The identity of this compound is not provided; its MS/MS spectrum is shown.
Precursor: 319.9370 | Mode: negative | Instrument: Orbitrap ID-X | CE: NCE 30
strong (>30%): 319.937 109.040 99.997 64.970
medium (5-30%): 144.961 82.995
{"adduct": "[M-H]-", "formula": "C11H9Cl2NO2S2", "smiles": "O=S(=O)(NCc1cccs1)c1cc(Cl)ccc1Cl"}
